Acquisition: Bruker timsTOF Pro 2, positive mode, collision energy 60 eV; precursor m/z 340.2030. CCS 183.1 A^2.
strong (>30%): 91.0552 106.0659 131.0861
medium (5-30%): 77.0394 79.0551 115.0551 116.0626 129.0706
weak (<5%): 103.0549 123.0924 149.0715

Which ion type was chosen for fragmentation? [M+H]+. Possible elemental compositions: C13H25N9S (+1.1 ppm), C20H25N3O2 (+3.1 ppm), C17H29N3O2S (-6.9 ppm), C17H26F5N (-8.3 ppm); 27 CHNOPSFCl formulas within 10 ppm. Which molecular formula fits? C20H25N3O2. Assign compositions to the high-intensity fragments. 131.0861 C10H11+; 129.0706 C10H9+; 116.0626 C9H8+; 115.0551 C9H7+; 106.0659 C7H8N+; 91.0552 C7H7+; 79.0551 C6H7+; 77.0394 C6H5+. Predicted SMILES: Cc1cccnc1CNC(=O)N(CCO)C1CCCc2ccccc21.
